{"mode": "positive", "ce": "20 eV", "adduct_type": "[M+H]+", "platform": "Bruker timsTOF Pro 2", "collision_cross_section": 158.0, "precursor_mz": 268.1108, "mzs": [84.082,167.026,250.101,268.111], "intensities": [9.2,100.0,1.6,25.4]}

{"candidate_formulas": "C10H11F2N7 (-3.3 ppm), C14H18ClNO2 (+3.4 ppm), C10H16F3N3S (+6.8 ppm); 21 CHNOPSFCl formulas within 10 ppm", "formula": "C14H18ClNO2", "fragments": "167.026 C9H8ClO+; 84.082 C5H10N+", "groups": "amide, alcohol, benzene ring, pyrrolidine, aryl chloride", "smiles": "N1(C(=O)c2cc(C)c(C)cc2Cl)CCCC1CO", "name": "[1-(2-chloro-4,5-dimethylbenzoyl)pyrrolidin-2-yl]methanol"}
